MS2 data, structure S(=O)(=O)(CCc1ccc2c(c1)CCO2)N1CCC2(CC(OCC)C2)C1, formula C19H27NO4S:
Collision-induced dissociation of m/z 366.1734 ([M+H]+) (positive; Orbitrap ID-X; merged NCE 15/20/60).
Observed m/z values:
strong (>30%): 147.080 [C10H11O+]
medium (5-30%): 91.054 [C7H7+] 107.049 [C7H7O+] 119.085 [C9H11+]
weak (<5%): 117.070 [C9H9+] 128.062 [C10H8+] 132.057 [C9H8O+]
